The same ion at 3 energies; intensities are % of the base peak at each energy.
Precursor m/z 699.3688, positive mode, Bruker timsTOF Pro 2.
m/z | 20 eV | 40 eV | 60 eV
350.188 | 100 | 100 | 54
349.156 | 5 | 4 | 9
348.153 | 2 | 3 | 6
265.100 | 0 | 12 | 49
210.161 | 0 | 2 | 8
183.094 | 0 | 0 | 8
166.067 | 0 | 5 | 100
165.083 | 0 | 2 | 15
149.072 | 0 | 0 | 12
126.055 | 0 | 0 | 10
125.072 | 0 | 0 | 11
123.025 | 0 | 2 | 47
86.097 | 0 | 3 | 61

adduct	[2M+H]+
fragments	165.083 C9H10FN2+; 86.097 C5H12N+
formula	C18H24FN3O3
smiles	CC(C)CN1CC(C(=O)NCCNC(=O)c2ccccc2F)CC1=O
name	2-fluoro-N-(2-{[1-(2-methylpropyl)-5-oxopyrrolidin-3-yl]formamido}ethyl)benzamide
